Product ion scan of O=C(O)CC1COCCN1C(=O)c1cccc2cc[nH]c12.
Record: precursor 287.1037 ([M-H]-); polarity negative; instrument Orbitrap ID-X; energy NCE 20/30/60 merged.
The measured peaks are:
	(41.9981,14%) <CNO->
	(57.0341,31%) <C3H5O->
	(101.0239,90%) <C4H5O3->
	(116.0504,68%) <C8H6N->
	(141.0458,10%) <C9H5N2->
	(160.0399,8%)
	(173.0720,4%) <C10H9N2O->
	(185.0715,100%) <C11H9N2O->
	(201.0666,4%) <C11H9N2O2->
	(203.0820,20%) <C11H11N2O2->
	(243.1133,90%) <C14H15N2O2->
	(287.1033,67%) <C15H15N2O4->
